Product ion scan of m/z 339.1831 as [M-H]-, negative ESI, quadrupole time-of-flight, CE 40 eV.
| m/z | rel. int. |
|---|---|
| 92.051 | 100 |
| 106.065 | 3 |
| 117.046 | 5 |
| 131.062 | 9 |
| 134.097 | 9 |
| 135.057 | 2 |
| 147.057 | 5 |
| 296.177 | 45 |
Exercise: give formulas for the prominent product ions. 296.177 C18H22N3O-; 147.057 C8H7N2O-; 134.097 C9H12N-; 131.062 C8H7N2-; 117.046 C7H5N2-; 106.065 C7H8N-; 92.051 C6H6N-
What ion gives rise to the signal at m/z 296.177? C18H22N3O-
Neutral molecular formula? C19H24N4O2
Proposed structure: CCN(CCNC(=O)c1ccc(NC(N)=O)cc1)c1cccc(C)c1
